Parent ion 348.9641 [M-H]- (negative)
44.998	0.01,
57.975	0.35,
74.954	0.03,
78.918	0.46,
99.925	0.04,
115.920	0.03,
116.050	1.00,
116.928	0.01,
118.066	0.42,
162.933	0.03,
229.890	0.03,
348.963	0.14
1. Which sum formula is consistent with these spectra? C14H11BrN2O2S
2. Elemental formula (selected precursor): C14H10BrN2O2S-
3. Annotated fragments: 118.066 C8H8N-, 116.050 C8H6N-, 78.918 Br-, 57.975 CNS-
4. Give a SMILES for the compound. O=C(NC(=S)N1CCc2ccccc21)c1ccc(Br)o1
5. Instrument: Orbitrap ID-X, MSn scans merged into one pseudo-MS2
6. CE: stepped or merged NCE 20/30/40/60
